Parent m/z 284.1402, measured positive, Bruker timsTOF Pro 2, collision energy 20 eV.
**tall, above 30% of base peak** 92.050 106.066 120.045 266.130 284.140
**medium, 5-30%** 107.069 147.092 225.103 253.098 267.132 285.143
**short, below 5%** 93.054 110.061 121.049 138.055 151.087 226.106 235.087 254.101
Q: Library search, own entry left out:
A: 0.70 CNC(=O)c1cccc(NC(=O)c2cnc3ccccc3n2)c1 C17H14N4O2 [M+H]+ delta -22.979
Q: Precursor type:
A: [M+H]+
Q: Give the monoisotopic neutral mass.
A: 283.1321
Q: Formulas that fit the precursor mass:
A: C9H17N9S (+0.6 ppm), C8H19ClFN7O (+2.0 ppm), C14H22NO3P (-2.8 ppm), C16H17N3O2 (+3.0 ppm), C8H21N5O4S (+5.3 ppm); 20 CHNOPSFCl formulas within 10 ppm
Q: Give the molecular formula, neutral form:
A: C16H17N3O2
Q: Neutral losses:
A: H2O (water) to 266.130, CH5N (methylamine) to 253.098
Q: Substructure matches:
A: amide, benzene ring, pyridine
Q: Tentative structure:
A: CNC(=O)Cc1ccc(NC(=O)c2cccc(C)n2)cc1
